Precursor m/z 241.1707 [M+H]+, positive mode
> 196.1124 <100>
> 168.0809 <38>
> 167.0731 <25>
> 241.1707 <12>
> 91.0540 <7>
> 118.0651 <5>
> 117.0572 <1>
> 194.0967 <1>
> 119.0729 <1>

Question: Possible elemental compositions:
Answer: C13H21FN2O (-1.5 ppm), C16H20N2 (+3.2 ppm), C15H25Cl (-4.4 ppm), C6H18F2N8 (+4.9 ppm)
Question: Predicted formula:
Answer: C16H20N2
Question: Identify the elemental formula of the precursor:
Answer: C16H21N2+
Question: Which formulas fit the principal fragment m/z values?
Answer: 196.1124 C14H14N+, 168.0809 C12H10N+, 167.0731 C12H9N+, 118.0651 C8H8N+, 91.0540 C7H7+
Question: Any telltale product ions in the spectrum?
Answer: 91.0540 = benzyl/tropylium
Question: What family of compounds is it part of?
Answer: Pyridines and derivatives / Pheniramines
Question: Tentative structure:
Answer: CN(C)CCC(c1ccccc1)c1ccccn1
Question: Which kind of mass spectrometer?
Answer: Orbitrap ID-X
Question: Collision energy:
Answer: NCE 15/20/60 merged
